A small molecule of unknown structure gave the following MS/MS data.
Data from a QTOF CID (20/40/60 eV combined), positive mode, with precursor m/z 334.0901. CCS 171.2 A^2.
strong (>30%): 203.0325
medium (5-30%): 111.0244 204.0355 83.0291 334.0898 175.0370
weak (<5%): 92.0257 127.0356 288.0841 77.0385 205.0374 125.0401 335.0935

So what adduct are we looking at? [M+H]+
Which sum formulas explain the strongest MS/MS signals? 203.0325 C9H6F3O2+; 175.0370 C8H6F3O+; 127.0356 C7H5F2+; 92.0257 C6H4O+
So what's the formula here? C14H14F3NO5
Predicted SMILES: O=C(O)C1CN(C(=O)c2ccc(OCC(F)(F)F)cc2)CCO1
